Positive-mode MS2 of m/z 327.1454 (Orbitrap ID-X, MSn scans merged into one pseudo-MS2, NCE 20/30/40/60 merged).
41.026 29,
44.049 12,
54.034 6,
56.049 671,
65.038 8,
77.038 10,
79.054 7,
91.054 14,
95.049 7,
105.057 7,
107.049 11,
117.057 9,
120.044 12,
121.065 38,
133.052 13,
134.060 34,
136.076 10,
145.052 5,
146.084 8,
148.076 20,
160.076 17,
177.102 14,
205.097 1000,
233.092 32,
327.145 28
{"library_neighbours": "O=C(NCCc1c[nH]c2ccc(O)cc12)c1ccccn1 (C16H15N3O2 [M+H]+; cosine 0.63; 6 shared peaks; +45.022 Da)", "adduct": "[M+H]+", "formula": "C17H18N4O3", "fragments": "233.092 C12H13N2O3+; 205.097 C11H13N2O2+; 134.060 C8H8NO+; 121.065 C8H9O+; 56.049 C3H6N+", "smiles": "COc1ccccc1N1CCN(CC(=O)Nc2cccnc2)C1=O"}
